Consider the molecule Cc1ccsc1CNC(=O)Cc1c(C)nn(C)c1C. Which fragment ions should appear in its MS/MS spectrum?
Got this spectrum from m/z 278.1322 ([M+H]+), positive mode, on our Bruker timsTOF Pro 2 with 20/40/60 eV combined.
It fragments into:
ions = [(67.0544, 2.9), (77.0386, 7.9), (78.0459, 3.8), (82.0653, 8.0), (85.0108, 2.2, "C4H5S+"), (111.0267, 100.0, "C6H7S+"), (123.0922, 36.5, "C7H11N2+"), (151.0873, 4.5, "C8H11N2O+"), (168.1135, 3.3, "C8H14N3O+"), (180.1136, 3.8, "C9H14N3O+"), (278.1329, 88.1, "C14H20N3OS+")]
